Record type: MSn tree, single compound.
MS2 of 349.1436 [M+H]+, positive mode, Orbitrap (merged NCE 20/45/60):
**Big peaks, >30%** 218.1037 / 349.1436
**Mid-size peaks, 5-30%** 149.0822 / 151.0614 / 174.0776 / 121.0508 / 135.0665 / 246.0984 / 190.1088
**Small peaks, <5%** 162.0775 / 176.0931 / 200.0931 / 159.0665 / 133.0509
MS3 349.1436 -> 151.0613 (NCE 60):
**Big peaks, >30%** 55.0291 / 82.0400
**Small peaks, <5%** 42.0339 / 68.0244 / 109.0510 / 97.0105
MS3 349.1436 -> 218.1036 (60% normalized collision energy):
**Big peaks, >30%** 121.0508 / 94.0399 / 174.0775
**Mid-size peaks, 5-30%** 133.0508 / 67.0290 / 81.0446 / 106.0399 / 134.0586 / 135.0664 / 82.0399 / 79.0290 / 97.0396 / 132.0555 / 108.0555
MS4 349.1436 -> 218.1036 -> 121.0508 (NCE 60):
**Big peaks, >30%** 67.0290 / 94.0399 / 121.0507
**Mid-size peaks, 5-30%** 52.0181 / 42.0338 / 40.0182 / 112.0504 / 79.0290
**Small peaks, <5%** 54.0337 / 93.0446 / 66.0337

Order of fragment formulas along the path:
C15H21N6O2S+ -(C5H9NOS)-> C10H12N5O+ -(C5H7NO)-> C5H5N4+
Q: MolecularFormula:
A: C15H20N6O2S
Q: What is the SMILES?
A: Cc1nnc2c(N3CCOC(C(=O)N4CCSCC4)C3)nccn12
